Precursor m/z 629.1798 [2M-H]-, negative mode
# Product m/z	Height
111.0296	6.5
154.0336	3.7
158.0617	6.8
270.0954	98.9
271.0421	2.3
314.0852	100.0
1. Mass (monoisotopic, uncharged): 315.0929
2. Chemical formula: C17H17NO3S
3. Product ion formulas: 314.0852 C17H16NO3S-; 270.0954 C16H16NOS-; 158.0617 C10H8NO-
4. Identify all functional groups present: carboxylic acid, amide, benzene ring, thiophene
5. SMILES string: CC(C(=O)NC1CC(C(=O)O)c2ccccc21)c1cccs1
6. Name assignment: 3-[2-(thiophen-2-yl)propanamido]-2,3-dihydro-1H-indene-1-carboxylic acid
7. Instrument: Bruker timsTOF Pro 2
8. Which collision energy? 20/40/60 eV combined
9. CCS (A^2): 251.7
